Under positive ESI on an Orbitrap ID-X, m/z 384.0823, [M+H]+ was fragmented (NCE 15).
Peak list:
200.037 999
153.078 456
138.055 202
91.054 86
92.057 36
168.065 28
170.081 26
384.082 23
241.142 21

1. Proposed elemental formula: C16H15F2N3O4S
2. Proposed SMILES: COc1ccnc(C[S+]([O-])c2nc3ccc(OC(F)F)cc3[nH]2)c1OC
3. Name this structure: pantoprazole
